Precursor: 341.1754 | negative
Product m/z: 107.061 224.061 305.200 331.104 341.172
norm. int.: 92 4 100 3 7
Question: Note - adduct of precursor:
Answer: [M+Cl]-
Question: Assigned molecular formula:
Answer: C16H26N4O2
Question: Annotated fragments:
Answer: 305.200 C16H25N4O2-, 107.061 C6H7N2-
Question: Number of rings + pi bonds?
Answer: 6
Question: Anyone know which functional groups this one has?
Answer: tertiary amine; urea; pyridine; morpholine
Question: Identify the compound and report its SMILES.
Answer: Cc1cnccc1NC(=O)NCCCN1CC(C)OC(C)C1
Question: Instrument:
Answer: Bruker timsTOF Pro 2
Question: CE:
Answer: 20/40/60 eV combined
Question: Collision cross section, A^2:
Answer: 185.7
